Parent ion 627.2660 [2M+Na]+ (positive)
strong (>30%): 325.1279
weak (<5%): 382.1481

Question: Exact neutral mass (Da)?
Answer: 302.1379
Question: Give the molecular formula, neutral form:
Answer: C15H18N4O3
Question: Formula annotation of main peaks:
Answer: 325.1279 C15H18N4NaO3+
Question: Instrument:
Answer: Bruker timsTOF Pro 2
Question: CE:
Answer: 20/40/60 eV combined
Question: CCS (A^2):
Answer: 236.3
